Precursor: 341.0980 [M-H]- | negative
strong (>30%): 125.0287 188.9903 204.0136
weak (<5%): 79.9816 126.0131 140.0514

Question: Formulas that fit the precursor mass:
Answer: C15H19FN2O4S (+0.9 ppm), C23H18OS (-7.5 ppm), C17H17F3O4 (-7.7 ppm), C9H20Cl2N8O2 (-9.8 ppm); 86 CHNOPSFCl formulas within 10 ppm
Question: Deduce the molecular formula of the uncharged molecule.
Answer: C15H19FN2O4S
Question: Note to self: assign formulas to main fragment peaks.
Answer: 204.0136 C7H7FNO3S-, 188.9903 C6H4FNO3S-
Question: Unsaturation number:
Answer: 7
Question: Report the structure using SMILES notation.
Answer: CCC(NS(=O)(=O)c1ccc(F)c(OC)c1)c1c(C)noc1C
Question: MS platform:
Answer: Bruker timsTOF Pro 2
Question: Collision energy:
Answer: 40 eV
Question: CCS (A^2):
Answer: 172.0
